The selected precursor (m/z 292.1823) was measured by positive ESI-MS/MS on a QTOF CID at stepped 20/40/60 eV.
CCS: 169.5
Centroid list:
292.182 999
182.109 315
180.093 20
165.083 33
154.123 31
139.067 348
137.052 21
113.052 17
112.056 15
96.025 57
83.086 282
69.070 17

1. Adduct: [M+H]+
2. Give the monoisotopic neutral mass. 291.1747
3. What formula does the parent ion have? C16H23FN3O+
4. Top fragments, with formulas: 182.109 C9H13FN3+; 139.067 C7H8FN2+; 83.086 C6H11+
5. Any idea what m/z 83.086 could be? C6H11+
6. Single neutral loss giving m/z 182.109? C7H10O
7. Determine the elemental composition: C16H22FN3O
8. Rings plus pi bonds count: 7
9. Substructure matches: amide, aniline nitrogen, pyridine, piperazine, aryl fluoride
10. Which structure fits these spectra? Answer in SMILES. C=C(C)CC(C)C(=O)N1CCN(c2ccc(F)cn2)CC1
